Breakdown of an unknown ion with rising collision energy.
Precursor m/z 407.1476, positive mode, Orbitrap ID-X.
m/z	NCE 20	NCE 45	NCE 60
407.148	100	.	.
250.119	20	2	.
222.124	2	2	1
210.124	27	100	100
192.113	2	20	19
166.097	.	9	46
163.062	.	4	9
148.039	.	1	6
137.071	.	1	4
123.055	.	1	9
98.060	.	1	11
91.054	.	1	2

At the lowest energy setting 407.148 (C19H24ClN4O4+) is the base peak; at the highest, 210.124 (C10H16N3O2+) is.
1. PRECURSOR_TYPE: [M+H]+
2. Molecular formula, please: C19H23ClN4O4
3. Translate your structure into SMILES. CCc1cc(=O)n(CC(=O)Nc2ccc(OC)c(Cl)c2)c(N2CCOCC2)n1
4. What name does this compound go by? N-(3-CHLORO-4-METHOXYPHENYL)-2-[4-ETHYL-2-(MORPHOLIN-4-YL)-6-OXO-1,6-DIHYDROPYRIMIDIN-1-YL]ACETAMIDE
